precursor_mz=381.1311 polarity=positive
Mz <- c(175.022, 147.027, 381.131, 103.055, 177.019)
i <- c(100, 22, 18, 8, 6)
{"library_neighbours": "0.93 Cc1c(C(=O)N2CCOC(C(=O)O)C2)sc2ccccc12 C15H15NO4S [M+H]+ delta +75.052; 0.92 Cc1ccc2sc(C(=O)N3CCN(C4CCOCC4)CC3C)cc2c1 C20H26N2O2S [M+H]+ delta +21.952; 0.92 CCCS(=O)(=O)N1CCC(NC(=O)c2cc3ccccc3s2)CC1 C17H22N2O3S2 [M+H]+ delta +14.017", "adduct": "[M+H]+", "formula": "C18H24N2O3S2", "precursor_ion": "C18H25N2O3S2+", "fragments": "175.022 C10H7OS+; 147.027 C9H7S+", "smiles": "Cc1ccc2sc(C(=O)N3CCCCC3CCNS(C)(=O)=O)cc2c1", "instrument": "Bruker timsTOF Pro 2", "collision_energy": "stepped 20/40/60 eV", "ccs": "188.1"}
